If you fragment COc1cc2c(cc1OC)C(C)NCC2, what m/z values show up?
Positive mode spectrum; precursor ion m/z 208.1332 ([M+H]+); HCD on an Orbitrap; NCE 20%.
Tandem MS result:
30-100% at m/z 191.1069 [C12H15O2+], 208.1336 [C12H18NO2+].
5-30% at m/z 160.0885 [C11H12O+], 165.0913 [C10H13O2+], 176.0836 [C11H12O2+].
0-5% at m/z 179.1071 [C11H15O2+].
